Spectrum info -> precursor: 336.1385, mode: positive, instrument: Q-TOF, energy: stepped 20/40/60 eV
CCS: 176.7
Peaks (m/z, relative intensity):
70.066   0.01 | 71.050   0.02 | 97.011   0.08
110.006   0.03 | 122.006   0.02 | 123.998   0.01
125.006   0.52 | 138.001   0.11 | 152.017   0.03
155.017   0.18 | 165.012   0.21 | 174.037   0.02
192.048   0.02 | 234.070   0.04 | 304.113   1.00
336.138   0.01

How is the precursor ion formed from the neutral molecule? [M+H]+. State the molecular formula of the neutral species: C16H21N3O3S. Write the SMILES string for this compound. c1cc(COC)c(C(=O)N2CCCC2c2noc(C(C)C)n2)s1. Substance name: 3-{1-[3-(methoxymethyl)thiophene-2-carbonyl]pyrrolidin-2-yl}-5-(propan-2-yl)-1,2,4-oxadiazole.
